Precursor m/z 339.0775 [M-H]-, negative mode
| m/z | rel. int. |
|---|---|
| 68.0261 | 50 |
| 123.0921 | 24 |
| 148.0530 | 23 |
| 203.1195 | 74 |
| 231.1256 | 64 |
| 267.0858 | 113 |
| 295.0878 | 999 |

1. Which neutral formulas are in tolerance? C13H16N4O5S (+1.9 ppm), C18H13FN2O4 (-3.4 ppm), C15H14F2N2O5 (-6.8 ppm), C8H20Cl2F2N6S (+9.6 ppm); 101 CHNOPSFCl formulas within 10 ppm
2. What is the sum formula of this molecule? C13H16N4O5S
3. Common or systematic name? 3-methyl-5-{[3-(1H-1,2,3-triazol-1-yl)piperidin-1-yl]sulfonyl}furan-2-carboxylic acid
4. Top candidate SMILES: Cc1cc(S(=O)(=O)N2CCCC(n3ccnn3)C2)oc1C(=O)O
5. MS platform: Bruker timsTOF Pro 2
6. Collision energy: stepped 20/40/60 eV
7. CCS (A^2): 170.3
